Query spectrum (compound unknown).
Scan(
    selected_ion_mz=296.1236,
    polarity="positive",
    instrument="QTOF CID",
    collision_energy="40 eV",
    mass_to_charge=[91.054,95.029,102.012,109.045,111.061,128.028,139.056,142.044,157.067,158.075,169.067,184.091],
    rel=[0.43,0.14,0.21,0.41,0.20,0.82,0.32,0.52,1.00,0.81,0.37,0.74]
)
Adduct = [M+H]+
Formula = C14H18FN3OS
Smiles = CC(C)(C)c1nnc(SCCOc2ccccc2F)[nH]1
